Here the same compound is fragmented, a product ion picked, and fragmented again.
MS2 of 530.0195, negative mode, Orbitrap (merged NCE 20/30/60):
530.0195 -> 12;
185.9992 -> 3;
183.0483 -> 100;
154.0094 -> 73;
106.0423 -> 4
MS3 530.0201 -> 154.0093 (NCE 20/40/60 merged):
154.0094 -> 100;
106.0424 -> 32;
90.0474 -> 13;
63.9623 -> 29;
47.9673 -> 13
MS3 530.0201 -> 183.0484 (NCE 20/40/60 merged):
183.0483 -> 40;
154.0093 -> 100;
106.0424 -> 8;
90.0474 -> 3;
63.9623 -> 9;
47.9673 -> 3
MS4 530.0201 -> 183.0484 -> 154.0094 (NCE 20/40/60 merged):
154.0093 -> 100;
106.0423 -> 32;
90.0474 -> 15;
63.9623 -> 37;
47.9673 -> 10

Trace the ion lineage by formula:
C23H17Cl2F3NO4S- -(C14H6Cl2F3NO2)-> C9H11O2S- -(C2H5)-> C7H6O2S-
{"adduct": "[M-H]-", "formula": "C23H18Cl2F3NO4S", "smiles": "CCS(=O)(=O)c1ccc(CC(=O)Nc2cc(Cl)c(-c3ccccc3OC(F)(F)F)c(Cl)c2)cc1"}
